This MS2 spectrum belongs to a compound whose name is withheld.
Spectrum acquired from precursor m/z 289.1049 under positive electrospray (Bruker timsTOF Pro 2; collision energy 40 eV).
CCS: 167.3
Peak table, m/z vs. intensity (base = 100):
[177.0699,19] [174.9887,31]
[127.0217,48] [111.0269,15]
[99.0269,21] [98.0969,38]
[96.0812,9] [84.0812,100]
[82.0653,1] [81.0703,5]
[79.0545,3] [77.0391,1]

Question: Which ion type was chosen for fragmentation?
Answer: [M+H]+
Question: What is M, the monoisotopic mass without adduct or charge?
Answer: 288.0966
Question: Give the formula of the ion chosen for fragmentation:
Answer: C12H21N2O2S2+
Question: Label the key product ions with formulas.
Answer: 174.9887 C6H7O2S2+; 98.0969 C6H12N+; 84.0812 C5H10N+
Question: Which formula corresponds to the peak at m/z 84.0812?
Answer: C5H10N+
Question: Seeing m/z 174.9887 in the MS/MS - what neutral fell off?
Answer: C6H14N2
Question: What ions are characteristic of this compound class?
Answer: 84.0812 = tetrahydropyridinium (piperidine type)
Question: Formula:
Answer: C12H20N2O2S2
Question: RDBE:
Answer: 4
Question: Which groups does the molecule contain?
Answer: secondary amine, sulfonamide, piperidine, thiophene
Question: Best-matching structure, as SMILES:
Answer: Cc1cc(S(=O)(=O)NCC2CCCCN2)sc1C
